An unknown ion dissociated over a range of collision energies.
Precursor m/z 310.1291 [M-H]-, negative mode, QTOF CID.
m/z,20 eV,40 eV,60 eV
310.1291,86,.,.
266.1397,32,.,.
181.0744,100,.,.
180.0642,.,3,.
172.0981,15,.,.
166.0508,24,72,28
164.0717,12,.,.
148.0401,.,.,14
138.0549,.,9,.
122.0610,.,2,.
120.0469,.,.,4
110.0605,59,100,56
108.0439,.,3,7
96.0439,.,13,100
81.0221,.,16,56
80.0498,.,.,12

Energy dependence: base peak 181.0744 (C9H11NO3-) at low CE -> 96.0439 (C5H6NO-) at high CE.
Question: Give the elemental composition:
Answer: C15H21NO6
Question: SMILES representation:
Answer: c1(CNC(=O)C(C)OCC2CCCO2)cc(C(=O)O)c(C)o1
